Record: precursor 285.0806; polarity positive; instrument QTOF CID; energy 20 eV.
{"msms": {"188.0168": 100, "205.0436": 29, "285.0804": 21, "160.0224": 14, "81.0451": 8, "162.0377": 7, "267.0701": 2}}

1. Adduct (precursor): [M+H]+
2. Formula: C14H12N4OS
3. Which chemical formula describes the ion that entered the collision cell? C14H13N4OS+
4. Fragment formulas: 205.0436 C10H9N2OS+, 188.0168 C10H6NOS+, 162.0377 C9H8NS+, 160.0224 C9H6NS+, 81.0451 C4H5N2+
5. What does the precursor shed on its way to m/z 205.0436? C4H4N2
6. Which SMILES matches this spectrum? O=C(NCc1cc[nH]n1)c1cnc(-c2ccccc2)s1
